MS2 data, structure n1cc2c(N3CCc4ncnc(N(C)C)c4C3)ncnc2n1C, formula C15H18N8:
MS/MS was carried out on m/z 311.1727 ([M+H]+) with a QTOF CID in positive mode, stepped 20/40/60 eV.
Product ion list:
LARGE (above 30% of base peak) at m/z 150.103 [C8H12N3+] / 311.174 [C15H19N8+] / 162.100.
MEDIUM (5-30%) at m/z 119.061 [C7H7N2+].
SMALL (below 5%) at m/z 147.080 [C8H9N3+] / 133.052 [C6H5N4+] / 146.072 [C8H8N3+] / 107.061 [C6H7N2+] / 80.051 / 92.050 / 134.072 [C7H8N3+] / 94.066 / 135.092 [C8H11N2+] / 152.119 [C8H14N3+] / 109.076.
Ion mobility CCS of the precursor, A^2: 173.3
